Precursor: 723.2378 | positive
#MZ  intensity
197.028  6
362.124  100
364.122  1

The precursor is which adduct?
[2M+H]+
Top-ranked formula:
C19H20FNO3S
Instrument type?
Bruker timsTOF Pro 2
CE:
40 eV
CCS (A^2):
247.3
